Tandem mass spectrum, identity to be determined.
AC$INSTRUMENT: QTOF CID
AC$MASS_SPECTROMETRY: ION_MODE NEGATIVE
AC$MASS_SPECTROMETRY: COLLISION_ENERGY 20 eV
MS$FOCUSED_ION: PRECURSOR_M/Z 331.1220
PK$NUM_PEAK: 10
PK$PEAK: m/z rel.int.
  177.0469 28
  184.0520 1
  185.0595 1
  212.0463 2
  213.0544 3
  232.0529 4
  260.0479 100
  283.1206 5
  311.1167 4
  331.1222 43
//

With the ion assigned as [M-H]-, the free molecule has mass 331.1220 + 1.0073 = 332.1293.
Of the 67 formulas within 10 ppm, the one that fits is C16H17FN4O3 (+2.4 ppm, RDBE 10).
Given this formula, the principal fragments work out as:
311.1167 C16H15N4O3-, loss of hydrogen fluoride (FH)
283.1206 C15H15N4O2-, loss of CHFO
260.0479 C12H7FN3O3-, loss of pyrrolidine (C4H9N)
232.0529 C11H7FN3O2-, loss of C5H9NO
177.0469 C9H6FN2O-, loss of C7H10N2O2
Verdict: N-[4-(2-fluorophenyl)-1,3-oxazol-2-yl]-2-[(pyrrolidine-1-carbonyl)amino]acetamide, formula C16H17FN4O3, SMILES O=C(CNC(=O)N1CCCC1)Nc1nc(-c2ccccc2F)co1.
